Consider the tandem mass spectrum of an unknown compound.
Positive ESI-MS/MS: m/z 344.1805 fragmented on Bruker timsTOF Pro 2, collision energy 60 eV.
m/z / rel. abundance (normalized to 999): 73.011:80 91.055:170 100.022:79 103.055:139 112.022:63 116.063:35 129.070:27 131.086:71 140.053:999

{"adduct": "[M+H]+", "formula": "C19H25N3OS", "smiles": "C1CCC1(NC(=O)CNC(C)(C)c1nc(C)cs1)c1ccccc1"}
